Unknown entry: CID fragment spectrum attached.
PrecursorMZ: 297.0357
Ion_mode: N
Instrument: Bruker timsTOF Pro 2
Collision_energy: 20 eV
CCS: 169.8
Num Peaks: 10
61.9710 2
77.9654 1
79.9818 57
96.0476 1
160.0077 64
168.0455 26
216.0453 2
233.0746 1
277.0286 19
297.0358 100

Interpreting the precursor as [M-H]- gives M = 297.0357 + 1.0073, i.e. 298.0430 Da.
Formula: C12H11FN2O4S, +2.1 ppm, RDBE 8 (one of 65 candidates at 10 ppm).
Observed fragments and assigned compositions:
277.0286 C12H9N2O4S-, loss of hydrogen fluoride (FH)
168.0455 C11H6NO-, loss of CH4FNO3S
160.0077 C5H6NO3S-, loss of C7H4FNO
79.9818 H2NO2S-, loss of C12H8FNO2
Fragment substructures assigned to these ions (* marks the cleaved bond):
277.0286 *c1ccccc1NC(=O)c1cc(S(N)(=O)=O)c(C)o1
160.0077 *c1cc(S(N)(=O)=O)c(C)o1
79.9818 *S(N)(=O)=O
Final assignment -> N-(2-fluorophenyl)-5-methyl-4-sulfamoylfuran-2-carboxamide, C12H11FN2O4S, Cc1oc(C(=O)Nc2ccccc2F)cc1S(N)(=O)=O
